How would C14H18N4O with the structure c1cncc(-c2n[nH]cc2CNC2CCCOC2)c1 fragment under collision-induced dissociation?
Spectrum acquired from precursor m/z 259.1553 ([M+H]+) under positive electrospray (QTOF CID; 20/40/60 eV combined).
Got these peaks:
158.073 100.0 / 130.066 19.7 / 131.062 17.9 / 118.054 13.2 / 102.092 8.2 / 259.156 7.0 / 103.055 6.9 / 77.039 6.1 / 141.046 4.1 / 117.058 3.9 / 104.051 3.3 / 160.088 2.6 / 157.064 2.6 / 78.035 2.2 / 114.034 2.1
Collision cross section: 157.6
